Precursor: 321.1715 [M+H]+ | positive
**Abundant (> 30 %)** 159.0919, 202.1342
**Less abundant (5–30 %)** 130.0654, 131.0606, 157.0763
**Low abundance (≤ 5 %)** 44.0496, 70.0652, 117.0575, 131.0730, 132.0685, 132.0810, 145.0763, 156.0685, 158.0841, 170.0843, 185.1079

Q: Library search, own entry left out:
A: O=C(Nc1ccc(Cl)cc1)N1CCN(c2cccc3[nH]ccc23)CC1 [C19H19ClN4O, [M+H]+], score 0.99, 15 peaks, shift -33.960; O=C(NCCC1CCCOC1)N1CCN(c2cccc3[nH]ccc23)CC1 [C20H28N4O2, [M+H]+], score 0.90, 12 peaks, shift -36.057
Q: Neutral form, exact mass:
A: 320.1637
Q: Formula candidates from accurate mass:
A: C19H20N4O (+1.6 ppm), C19H28S2 (+3.1 ppm), C18H25ClN2O (-4.1 ppm); 16 CHNOPSFCl formulas within 5 ppm
Q: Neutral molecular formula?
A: C19H20N4O
Q: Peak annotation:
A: 202.1342 C12H16N3+; 159.0919 C10H11N2+; 158.0841 C10H10N2+; 157.0763 C10H9N2+; 156.0685 C10H8N2+; 131.0606 C8H7N2+; 130.0654 C9H8N+; 117.0575 C8H7N+
Q: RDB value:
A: 12
Q: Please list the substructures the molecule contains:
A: aniline nitrogen; urea; benzene ring; indole; piperazine
Q: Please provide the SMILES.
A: O=C(Nc1ccccc1)N1CCN(c2cccc3[nH]ccc23)CC1
Q: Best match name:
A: iGOT1-01
Q: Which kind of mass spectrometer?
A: Orbitrap ID-X
Q: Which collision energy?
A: merged NCE 15/20/60
